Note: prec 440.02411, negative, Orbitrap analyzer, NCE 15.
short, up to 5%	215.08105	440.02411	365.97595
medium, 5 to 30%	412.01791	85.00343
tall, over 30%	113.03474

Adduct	[M-H]-
Formula	C20H16BrN3O4
Smiles	Brc1cccc(N2C(=O)C3C(C(=O)OCC)=NNC3(c3ccccc3)C2=O)c1
